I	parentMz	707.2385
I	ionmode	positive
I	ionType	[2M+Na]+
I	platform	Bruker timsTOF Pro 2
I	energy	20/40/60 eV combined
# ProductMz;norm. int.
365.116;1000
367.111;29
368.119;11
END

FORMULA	C16H18N6OS
FRAGMENTS	365.116 C16H18N6NaOS+
